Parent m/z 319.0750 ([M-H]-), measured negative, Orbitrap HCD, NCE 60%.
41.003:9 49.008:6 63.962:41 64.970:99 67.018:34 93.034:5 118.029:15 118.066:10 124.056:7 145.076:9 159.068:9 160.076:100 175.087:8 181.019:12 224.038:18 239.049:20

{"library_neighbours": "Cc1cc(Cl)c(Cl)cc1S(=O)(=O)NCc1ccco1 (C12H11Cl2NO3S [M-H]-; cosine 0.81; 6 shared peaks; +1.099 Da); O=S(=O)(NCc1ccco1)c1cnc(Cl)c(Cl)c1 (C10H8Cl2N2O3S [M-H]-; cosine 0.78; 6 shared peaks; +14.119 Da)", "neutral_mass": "320.0831", "formula": "C15H16N2O4S", "fragments": "239.049 C10H11N2O3S-; 224.038 C10H10NO3S-; 181.019 C8H7NO2S-; 160.076 C10H10NO-; 118.066 C8H8N-; 67.018 C4H3O-; 64.970 HO2S-; 63.962 O2S-", "groups": "amide; sulfonamide; benzene ring; furan", "smiles": "CC(=O)N1CCc2cc(S(=O)(=O)NCc3ccco3)ccc21"}
